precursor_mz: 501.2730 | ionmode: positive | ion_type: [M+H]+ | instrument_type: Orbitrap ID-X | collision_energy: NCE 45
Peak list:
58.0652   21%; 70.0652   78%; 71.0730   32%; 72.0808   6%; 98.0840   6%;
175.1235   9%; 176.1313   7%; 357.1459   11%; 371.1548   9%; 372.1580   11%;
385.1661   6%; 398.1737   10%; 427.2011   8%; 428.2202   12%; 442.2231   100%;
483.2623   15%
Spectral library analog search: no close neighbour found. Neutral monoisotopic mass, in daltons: 500.2648. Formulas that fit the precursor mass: C23H41Cl2F3N4 (-0.6 ppm), C18H38ClF5N6O2 (-1.5 ppm), C27H32N8O2 (+1.8 ppm), C19H36F4N8OS (-2.3 ppm), C32H34F2N2O (+3.6 ppm); 90 CHNOPSFCl formulas within 5 ppm. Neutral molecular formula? C27H32N8O2. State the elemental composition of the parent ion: C27H33N8O2+. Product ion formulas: 483.2623 C27H31N8O+, 428.2202 C24H26N7O+, 398.1737 C22H20N7O+, 372.1580 C20H18N7O+, 357.1459 C20H17N6O+, 71.0730 C4H9N+, 70.0652 C4H8N+, 58.0652 C3H8N+. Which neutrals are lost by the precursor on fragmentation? H2O (water) to 483.2623. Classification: Piperazines. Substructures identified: alcohol, tertiary amine, aniline nitrogen, benzene ring, pyridine, piperazine, pyrazole. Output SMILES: C=CCn1c(=O)c2cnc(Nc3ccc(N4CCN(C)CC4)cc3)nc2n1-c1cccc(C(C)(C)O)n1.
